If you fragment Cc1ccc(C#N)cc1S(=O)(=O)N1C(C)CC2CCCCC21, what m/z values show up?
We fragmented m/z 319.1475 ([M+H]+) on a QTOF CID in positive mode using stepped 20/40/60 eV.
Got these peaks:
- dominant (> 30 %): 223.0544 [C10H11N2O2S+]	116.0499 [C8H6N+]	89.0388 [C7H5+]	81.0701 [C6H9+]
- intermediate (5–30 %): 319.1477 [C17H23N2O2S+]	225.0519	180.0123 [C8H6NO2S+]	144.0564	123.1173 [C9H15+]	96.0808 [C6H10N+]	79.0544 [C6H7+]	67.0543 [C5H7+]
CCS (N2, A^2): 171.2
